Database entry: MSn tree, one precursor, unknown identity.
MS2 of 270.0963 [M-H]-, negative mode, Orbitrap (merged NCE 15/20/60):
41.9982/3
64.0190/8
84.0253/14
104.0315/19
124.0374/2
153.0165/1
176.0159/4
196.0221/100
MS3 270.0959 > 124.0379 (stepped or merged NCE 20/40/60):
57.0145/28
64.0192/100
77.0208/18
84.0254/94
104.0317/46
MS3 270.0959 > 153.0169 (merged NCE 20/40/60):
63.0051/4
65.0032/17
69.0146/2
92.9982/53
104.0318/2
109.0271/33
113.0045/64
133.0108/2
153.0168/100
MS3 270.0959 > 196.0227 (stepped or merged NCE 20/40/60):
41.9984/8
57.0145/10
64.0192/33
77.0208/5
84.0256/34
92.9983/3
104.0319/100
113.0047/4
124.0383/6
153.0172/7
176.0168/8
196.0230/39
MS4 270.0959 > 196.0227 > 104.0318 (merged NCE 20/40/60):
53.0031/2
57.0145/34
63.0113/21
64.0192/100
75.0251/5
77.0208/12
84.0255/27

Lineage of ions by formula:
C10H15F3NO4- -(C6H10O4)-> C4H5F3N-
C10H15F3NO4- -(C5H11NO2)-> C5H4F3O2-
C10H15F3NO4- -(C4H10O)-> C6H5F3NO3- -(C2HFO3)-> C4H4F2N-
Question: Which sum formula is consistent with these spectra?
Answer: C10H16F3NO4
Question: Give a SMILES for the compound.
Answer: CC(C)(C)OC(=O)NC(CCC(F)(F)F)C(=O)O
